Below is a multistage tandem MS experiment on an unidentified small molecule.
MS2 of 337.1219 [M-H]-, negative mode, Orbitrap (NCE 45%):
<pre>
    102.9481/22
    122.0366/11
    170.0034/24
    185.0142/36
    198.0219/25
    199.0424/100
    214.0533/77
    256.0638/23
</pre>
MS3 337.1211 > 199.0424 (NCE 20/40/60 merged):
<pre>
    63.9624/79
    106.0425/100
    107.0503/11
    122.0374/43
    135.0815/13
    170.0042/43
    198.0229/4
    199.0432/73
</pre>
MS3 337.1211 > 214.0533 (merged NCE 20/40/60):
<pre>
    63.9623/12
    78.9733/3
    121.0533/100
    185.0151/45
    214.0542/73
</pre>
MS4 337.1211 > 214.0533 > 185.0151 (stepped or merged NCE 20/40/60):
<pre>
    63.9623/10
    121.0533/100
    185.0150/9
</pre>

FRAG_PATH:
C16H21N2O4S- -(C7H10N2O)-> C9H11O3S-
C16H21N2O4S- -(C7H9NO)-> C9H12NO3S- -(C2H5)-> C7H7NO3S-
FORMULA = C16H22N2O4S
SMILES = CCOc1ccc(S(=O)(=O)NCC(O)c2cccn2C)cc1C
